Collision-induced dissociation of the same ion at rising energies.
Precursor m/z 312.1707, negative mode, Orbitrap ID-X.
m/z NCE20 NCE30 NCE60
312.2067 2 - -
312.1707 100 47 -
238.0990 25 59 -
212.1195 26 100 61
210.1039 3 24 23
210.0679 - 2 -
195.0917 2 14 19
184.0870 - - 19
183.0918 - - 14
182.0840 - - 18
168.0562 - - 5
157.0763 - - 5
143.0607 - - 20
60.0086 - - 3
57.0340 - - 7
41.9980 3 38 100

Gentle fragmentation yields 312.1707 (C18H22N3O2-) as the main ion, while stronger fragmentation makes 41.9980 (CNO-) the main ion.
{"adduct": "[M-H]-", "fragments": "238.0990 C14H12N3O-; 212.1195 C13H14N3-; 210.1039 C13H12N3-; 195.0917 C13H11N2-; 184.0870 C11H10N3-; 183.0918 C12H11N2-; 182.0840 C12H10N2-; 143.0607 C9H7N2-", "formula": "C18H23N3O2", "smiles": "c1cccc(-c2cnc(C3CCCN3C(=O)OC(C)(C)C)[nH]2)c1"}
